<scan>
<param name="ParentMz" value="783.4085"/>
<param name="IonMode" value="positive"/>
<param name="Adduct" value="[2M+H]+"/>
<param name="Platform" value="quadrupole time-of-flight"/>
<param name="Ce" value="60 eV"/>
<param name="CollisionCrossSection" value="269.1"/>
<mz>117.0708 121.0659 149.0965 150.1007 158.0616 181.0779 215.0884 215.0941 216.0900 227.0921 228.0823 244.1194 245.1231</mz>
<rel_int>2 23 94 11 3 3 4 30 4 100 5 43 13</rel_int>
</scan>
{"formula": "C22H25N5O2", "fragments": "244.1194 C12H14N5O+, 227.0921 C12H11N4O+, 215.0941 C11H11N4O+, 149.0965 C10H13O+", "name": "1-({[2-(2-methoxyphenyl)propan-2-yl]amino}methyl)-4,7-dimethyl-4H,5H-[1,2,4]triazolo[4,3-a]quinazolin-5-one", "smiles": "COc1ccccc1C(C)(C)NCc1nnc2n(C)c(=O)c3cc(C)ccc3n12"}
